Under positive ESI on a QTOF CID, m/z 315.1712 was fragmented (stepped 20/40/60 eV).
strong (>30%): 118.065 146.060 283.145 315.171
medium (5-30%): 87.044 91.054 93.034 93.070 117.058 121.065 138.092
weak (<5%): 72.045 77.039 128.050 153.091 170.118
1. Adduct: [M+H]+
2. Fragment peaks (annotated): 283.145 C17H19N2O2+; 146.060 C9H8NO+; 118.065 C8H8N+; 117.058 C8H7N+; 91.054 C7H7+
3. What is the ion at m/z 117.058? C8H7N+
4. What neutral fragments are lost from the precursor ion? CH4O (methanol) to 283.145
5. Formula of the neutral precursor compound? C18H22N2O3
6. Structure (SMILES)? COC(=O)C1C2CCC(C2)C1NC(=O)C1CC1c1cccnc1
